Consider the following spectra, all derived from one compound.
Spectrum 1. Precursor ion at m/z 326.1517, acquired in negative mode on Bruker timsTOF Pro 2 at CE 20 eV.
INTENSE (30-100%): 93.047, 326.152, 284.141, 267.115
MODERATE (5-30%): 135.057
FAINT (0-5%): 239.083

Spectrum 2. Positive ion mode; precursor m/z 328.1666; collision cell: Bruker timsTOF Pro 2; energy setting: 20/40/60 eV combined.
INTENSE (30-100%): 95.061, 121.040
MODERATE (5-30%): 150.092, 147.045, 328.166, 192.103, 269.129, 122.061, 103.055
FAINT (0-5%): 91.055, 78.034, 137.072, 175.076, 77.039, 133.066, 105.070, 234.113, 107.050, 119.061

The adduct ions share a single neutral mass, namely 327.1590 from 326.1517 as [M-H]-; 327.1593 from 328.1666 as [M+H]+.
What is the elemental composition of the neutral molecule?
C18H21N3O3
Give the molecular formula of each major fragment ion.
from the [M+H]+ precursor, 192.103 C11H14NO2+, 150.092 C9H12NO+, 147.045 C9H7O2+, 121.040 C6H5N2O+, 95.061 C5H7N2+
Annotation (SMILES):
CCOc1ccccc1C(CC(=O)Nc1ccncc1)NC(C)=O
